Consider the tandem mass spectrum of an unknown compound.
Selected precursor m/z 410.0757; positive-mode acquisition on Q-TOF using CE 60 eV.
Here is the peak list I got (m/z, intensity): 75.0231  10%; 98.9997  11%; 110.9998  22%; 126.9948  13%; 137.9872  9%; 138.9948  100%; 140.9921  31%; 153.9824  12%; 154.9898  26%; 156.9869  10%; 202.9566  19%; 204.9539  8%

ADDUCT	[M+H]+
FORMULA	C15H18ClF2N3O4S
NAME	2-{[2-chloro-5-(pyrrolidine-1-sulfonyl)phenyl]formamido}-N-(2,2-difluoroethyl)acetamide
SMILES	O=C(CNC(=O)c1cc(S(=O)(=O)N2CCCC2)ccc1Cl)NCC(F)F
